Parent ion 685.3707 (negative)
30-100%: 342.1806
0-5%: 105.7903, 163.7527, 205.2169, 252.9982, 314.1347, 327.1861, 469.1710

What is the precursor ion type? [2M-H]-
Molecular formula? C19H25N3O3
Which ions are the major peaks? 342.1806 C19H24N3O3-
MS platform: Bruker timsTOF Pro 2
Energy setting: 20 eV
Collision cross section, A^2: 273.1
